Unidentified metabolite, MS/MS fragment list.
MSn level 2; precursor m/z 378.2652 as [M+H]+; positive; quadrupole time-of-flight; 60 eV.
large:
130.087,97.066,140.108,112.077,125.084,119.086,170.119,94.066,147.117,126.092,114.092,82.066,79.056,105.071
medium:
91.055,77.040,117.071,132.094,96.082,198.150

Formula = C22H35NO4
Smiles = Cc1cc(C(C)(C)C)ccc1OCC(O)CN1CCOC2(CCOCC2)C1
